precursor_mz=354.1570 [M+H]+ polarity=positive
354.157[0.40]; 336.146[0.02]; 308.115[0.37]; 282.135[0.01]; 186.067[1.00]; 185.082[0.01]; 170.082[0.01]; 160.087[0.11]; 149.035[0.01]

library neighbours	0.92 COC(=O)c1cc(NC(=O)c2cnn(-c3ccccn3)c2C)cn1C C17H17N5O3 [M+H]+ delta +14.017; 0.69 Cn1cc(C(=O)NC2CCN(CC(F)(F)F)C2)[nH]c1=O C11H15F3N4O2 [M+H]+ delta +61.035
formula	C18H19N5O3
precursor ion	C18H20N5O3+
fragments	308.115 C16H14N5O2+, 186.067 C10H8N3O+, 160.087 C9H10N3+
smiles	CCOC(=O)c1cc(NC(=O)c2cnn(-c3ccccn3)c2C)cn1C
instrument	Bruker timsTOF Pro 2
collision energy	20 eV
ccs	192.2
